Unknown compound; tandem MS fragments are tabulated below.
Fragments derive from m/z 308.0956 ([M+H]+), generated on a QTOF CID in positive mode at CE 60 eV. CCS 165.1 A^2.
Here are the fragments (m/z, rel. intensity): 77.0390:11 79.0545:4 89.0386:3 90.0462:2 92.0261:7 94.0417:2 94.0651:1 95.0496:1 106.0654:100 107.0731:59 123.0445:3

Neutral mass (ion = [M+H]+): 308.0956 - 1.0073 = 307.0883 Da.
47 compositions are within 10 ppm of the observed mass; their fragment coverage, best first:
C8H17N7O2S2 -0.6 ppm, 100%
C13H11F2N5O2 +0.8 ppm, 100%
C15H17NO4S +1.6 ppm, 100%
Coverage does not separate C15H17NO4S from C8H17N7O2S2; the formula is C15H17NO4S (+1.6 ppm, RDBE 8).
Taking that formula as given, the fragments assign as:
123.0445 C7H7O2+, loss of C8H11NO2S
107.0731 C7H9N+, loss of C8H9O4S
106.0654 C7H8N+, loss of C8H10O4S
92.0261 C6H4O+, loss of C9H14NO3S
89.0386 C7H5+, loss of C8H13NO4S
79.0545 C6H7+, loss of C9H11NO4S
77.0390 C6H5+, loss of C9H13NO4S; phenyl
It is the C15H17NO4S compound drawn as COc1ccc(OC)c(S(=O)(=O)Nc2ccccc2C)c1.
